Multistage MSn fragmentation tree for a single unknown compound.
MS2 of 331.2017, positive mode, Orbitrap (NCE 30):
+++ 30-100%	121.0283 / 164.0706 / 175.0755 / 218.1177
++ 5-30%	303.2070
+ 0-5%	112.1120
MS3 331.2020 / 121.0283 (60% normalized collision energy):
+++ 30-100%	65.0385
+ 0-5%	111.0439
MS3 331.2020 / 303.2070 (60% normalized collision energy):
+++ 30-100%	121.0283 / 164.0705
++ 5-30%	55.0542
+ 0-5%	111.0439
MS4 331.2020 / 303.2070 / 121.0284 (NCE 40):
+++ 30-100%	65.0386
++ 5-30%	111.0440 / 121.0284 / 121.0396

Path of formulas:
C19H27N2O3+, minus C12H22N2O gives C7H5O2+
C19H27N2O3+, minus CO gives C18H27N2O2+, minus C11H22N2 gives C7H5O2+
1. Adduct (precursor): [M+H]+
2. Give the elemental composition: C19H26N2O3
3. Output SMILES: CC(C)CC1C(=O)NCCN1C(=O)c1ccc(OCC2CC2)cc1
